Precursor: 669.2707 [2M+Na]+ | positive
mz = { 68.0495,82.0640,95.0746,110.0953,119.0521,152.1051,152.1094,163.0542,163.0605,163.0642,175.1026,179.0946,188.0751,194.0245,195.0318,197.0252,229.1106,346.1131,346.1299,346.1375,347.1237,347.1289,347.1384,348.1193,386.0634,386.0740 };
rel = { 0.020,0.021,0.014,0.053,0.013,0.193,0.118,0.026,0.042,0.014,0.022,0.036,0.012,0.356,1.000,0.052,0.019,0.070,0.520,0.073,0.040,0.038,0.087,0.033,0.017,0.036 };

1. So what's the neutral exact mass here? 323.1416
2. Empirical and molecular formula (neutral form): C14H21N5O2S
3. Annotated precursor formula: C28H42N10NaO4S2+
4. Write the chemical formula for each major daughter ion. 195.0318 C5H8N4NaOS+; 110.0953 C7H12N+
5. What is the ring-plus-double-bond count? 7
6. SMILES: Cc1nnc(SC(C)c2ncc(C(C)(C)C)o2)n1CC(N)=O
7. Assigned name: 2-(3-{[1-(5-tert-butyl-1,3-oxazol-2-yl)ethyl]sulfanyl}-5-methyl-4H-1,2,4-triazol-4-yl)acetamide
8. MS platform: Bruker timsTOF Pro 2
9. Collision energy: 60 eV
10. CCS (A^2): 257.8
